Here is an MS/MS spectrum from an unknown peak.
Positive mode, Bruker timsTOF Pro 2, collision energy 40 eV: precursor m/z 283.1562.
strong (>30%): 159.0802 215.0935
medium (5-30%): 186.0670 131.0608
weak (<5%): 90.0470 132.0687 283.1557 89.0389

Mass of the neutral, [M+H]+ basis: 283.1562 - 1.0073 = 282.1489 Da
Q: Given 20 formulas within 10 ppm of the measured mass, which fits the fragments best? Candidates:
C8H20ClFN8 +2.0 ppm, 28%
C16H18N4O +3.1 ppm, 36%
C12H23FO6 +3.7 ppm, 21%
C16H26S2 +4.7 ppm, 24%
The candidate C16H18N4O wins on explained fragment intensity; error +3.1 ppm, RDBE 10.
Fragment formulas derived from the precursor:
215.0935 C11H11N4O+, loss of C5H8
186.0670 C10H8N3O+, loss of C6H11N
159.0802 C11H11O+, loss of C5H8N4
90.0470 C7H6+, loss of C9H13N4O
Cleavage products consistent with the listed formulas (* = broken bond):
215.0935 *CN(*)C(=O)Cc1ccc(-n2cnnc2)cc1
186.0670 *C(=O)Cc1ccc(-n2cnnc2)cc1
90.0470 *Cc1ccc(*)cc1
It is 1-(2-cyclopropylazetidin-1-yl)-2-[4-(4H-1,2,4-triazol-4-yl)phenyl]ethan-1-one, C16H18N4O; SMILES string O=C(Cc1ccc(-n2cnnc2)cc1)N1CCC1C1CC1.
